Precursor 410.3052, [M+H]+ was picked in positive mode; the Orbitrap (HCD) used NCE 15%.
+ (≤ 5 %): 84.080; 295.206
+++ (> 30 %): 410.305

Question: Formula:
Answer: C27H39NO2
Question: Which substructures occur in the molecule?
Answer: alcohol, secondary amine, benzene ring, piperidine
Question: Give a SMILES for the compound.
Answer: Cc1c(C(C)C2NCC(C)CC2O)ccc2c1CC1C2CC=C2CC(O)CCC21C
Question: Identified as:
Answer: Veratramine
Question: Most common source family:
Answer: Melanthiaceae
